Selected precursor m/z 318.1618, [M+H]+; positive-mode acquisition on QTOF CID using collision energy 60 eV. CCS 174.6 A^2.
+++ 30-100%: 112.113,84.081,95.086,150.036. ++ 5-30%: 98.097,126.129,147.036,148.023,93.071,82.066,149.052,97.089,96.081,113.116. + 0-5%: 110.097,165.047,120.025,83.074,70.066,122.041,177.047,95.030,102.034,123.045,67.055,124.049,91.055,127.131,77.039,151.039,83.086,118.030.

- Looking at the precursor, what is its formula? C17H21FN3O2+
- What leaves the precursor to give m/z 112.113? C10H7FN2O2
- What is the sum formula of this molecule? C17H20FN3O2
- Elucidated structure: CCC1CCCCN1C(=O)Cn1cnc2c(F)cccc2c1=O
- What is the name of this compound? 3-[2-(2-ethylpiperidin-1-yl)-2-oxoethyl]-8-fluoro-3,4-dihydroquinazolin-4-one
